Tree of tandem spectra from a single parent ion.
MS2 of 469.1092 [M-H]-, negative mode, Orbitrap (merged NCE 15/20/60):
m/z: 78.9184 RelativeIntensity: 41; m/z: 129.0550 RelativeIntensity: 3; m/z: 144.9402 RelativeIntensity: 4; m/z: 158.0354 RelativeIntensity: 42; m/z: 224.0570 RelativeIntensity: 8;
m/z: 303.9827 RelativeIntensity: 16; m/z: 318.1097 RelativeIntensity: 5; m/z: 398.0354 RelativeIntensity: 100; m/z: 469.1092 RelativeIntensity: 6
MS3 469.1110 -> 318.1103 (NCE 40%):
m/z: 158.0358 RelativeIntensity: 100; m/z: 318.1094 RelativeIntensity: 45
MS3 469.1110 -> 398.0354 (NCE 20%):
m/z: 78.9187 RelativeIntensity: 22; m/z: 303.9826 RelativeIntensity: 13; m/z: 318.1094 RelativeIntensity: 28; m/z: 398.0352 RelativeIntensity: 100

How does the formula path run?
C20H22BrN8O- -(C4H10BrN)-> C16H12N7O-
C20H22BrN8O- -(C4H9N)-> C16H13BrN7O-
1. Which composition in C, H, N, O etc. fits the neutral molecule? C20H23BrN8O
2. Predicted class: N-phenylureas
3. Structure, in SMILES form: O=C(Nc1cccc(Nc2ncc(Br)c(NCCc3cnc[nH]3)n2)c1)N1CCCC1
